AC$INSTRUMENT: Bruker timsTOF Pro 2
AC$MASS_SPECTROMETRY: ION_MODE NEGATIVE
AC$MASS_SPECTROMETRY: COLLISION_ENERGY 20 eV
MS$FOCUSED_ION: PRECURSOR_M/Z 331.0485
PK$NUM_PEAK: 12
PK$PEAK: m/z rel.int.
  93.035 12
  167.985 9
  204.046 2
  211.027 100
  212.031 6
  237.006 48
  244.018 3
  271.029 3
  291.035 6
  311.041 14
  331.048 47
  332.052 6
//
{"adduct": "[M-H]-", "formula": "C12H11F3N4O2S", "smiles": "O=C(NCCNc1nnc(C(F)(F)F)s1)c1ccc(O)cc1"}
